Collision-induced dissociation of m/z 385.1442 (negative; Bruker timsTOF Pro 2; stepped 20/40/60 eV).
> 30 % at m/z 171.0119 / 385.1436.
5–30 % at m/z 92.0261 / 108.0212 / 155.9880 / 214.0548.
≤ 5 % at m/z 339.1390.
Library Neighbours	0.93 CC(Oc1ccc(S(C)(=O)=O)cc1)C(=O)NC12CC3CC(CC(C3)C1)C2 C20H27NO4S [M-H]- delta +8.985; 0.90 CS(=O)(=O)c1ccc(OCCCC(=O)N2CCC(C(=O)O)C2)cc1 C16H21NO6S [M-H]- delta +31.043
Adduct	[M+HCOO]-
Neutral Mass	340.1457
Formula	C16H24N2O4S
Smiles	CS(=O)(=O)c1ccc(OCCNC(=O)NC2CCCCC2)cc1
